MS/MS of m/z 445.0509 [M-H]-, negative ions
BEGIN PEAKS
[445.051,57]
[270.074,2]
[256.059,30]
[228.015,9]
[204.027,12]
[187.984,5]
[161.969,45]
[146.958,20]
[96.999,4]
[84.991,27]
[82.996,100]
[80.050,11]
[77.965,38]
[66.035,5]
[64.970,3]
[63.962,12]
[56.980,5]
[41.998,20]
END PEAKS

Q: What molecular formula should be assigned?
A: C18H17F3N2O4S2
Q: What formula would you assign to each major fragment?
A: 256.059 C12H9F3NO2-, 161.969 C4H4NO2S2-, 146.958 C4H3O2S2-, 84.991 CF3O-, 82.996 C4H3S-, 77.965 NO2S-, 63.962 O2S-, 41.998 CNO-
Q: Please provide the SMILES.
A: O=C(c1ccc(OC(F)(F)F)cc1)N1CC2CC1CC2NS(=O)(=O)c1cccs1
Q: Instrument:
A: Orbitrap ID-X, MSn scans merged into one pseudo-MS2
Q: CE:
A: NCE 20/40/60 merged
